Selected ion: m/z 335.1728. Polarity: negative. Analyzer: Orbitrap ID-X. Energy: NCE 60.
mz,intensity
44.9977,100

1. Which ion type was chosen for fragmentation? [M+HCOO]-
2. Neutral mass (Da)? 290.1743
3. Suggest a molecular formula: C15H22N4O2
4. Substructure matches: amide, alcohol, piperidine, pyrrolidine
5. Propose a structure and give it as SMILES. O=C(C1CCN(c2cnccn2)CC1)N1CCCC1CO
